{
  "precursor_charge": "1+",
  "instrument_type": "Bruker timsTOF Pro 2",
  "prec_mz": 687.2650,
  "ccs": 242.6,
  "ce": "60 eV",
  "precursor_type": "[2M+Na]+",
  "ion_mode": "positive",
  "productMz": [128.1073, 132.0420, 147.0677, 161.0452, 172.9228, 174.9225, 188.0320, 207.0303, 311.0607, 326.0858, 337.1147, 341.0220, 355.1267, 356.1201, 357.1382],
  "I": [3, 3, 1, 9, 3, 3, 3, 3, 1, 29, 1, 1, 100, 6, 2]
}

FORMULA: C17H20N2O5
SMILES: CCOc1ccc(OC)cc1NC(=O)C(C)NC(=O)c1ccoc1
